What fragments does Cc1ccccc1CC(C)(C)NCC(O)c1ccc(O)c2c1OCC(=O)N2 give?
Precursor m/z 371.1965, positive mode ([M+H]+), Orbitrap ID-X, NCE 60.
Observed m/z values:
strong (>30%): 162.055 105.070 190.050
medium (5-30%): 134.060 133.029 148.039 207.077 137.071 132.045
weak (<5%): 164.034 136.039 119.086
